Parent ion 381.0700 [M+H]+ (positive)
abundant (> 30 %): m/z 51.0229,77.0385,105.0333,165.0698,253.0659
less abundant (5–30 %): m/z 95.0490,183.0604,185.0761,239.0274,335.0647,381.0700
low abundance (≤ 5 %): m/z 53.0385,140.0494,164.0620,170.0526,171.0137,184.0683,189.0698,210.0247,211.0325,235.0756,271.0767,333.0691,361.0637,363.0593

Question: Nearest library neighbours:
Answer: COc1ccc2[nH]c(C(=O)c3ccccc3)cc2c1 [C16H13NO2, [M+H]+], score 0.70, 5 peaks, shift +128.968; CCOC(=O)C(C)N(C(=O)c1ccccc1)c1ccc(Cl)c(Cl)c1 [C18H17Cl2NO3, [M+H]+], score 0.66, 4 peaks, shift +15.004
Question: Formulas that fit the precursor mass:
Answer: C20H13FN2O3S (-1.0 ppm), C12H21Cl2F2N2O3P (-2.0 ppm), C13H16ClF2N4O3P (+2.8 ppm), C11H13FN4O10 (+3.0 ppm), C11H22ClFN2O5S2 (-4.1 ppm); 92 CHNOPSFCl formulas within 5 ppm
Question: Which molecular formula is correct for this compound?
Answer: C20H13FN2O3S
Question: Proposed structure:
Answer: O=C1C(=O)N(c2nccs2)C(c2ccccc2F)C1=C(O)c1ccccc1
Question: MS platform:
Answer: Orbitrap ID-X, MSn scans merged into one pseudo-MS2
Question: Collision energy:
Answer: merged NCE 20/30/40/60
